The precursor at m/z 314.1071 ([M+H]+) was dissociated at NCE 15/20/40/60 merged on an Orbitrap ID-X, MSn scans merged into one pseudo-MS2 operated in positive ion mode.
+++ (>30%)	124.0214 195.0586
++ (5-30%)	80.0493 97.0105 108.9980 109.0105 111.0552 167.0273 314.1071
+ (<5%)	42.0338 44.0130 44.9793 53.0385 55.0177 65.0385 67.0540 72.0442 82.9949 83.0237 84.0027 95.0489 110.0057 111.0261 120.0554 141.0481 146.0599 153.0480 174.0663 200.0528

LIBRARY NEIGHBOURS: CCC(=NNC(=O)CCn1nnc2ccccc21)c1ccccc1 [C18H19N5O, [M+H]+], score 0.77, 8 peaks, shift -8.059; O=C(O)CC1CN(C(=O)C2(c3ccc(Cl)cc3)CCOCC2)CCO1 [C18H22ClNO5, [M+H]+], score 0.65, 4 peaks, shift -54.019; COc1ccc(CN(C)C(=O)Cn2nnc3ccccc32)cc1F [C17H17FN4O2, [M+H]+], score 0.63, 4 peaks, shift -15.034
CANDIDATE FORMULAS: C15H15N5OS (+0.3 ppm), C16H21Cl2NO (-0.6 ppm), C10H18F2N3O4P (-1.5 ppm), C14H17ClFN3O2 (+1.6 ppm), C13H22Cl2FNO2 (-4.3 ppm); 22 CHNOPSFCl formulas within 5 ppm
FORMULA: C15H15N5OS
GROUPS: amide, benzene ring, thiophene
SMILES: CC(=NNC(=O)CCn1nnc2ccccc21)c1cccs1
NAME: 3-(1H-1,2,3-benzotriazol-1-yl)-N'-[1-(2-thienyl)ethylidene]propanohydrazide
